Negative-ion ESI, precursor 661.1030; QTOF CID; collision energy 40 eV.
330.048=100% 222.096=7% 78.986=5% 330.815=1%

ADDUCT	[2M-H]-
FORMULA	C13H17NO5S2
FRAGMENTS	78.986 CH3O2S-
SMILES	Cc1sc(C(=O)N2CCCC2C(=O)O)cc1CS(C)(=O)=O
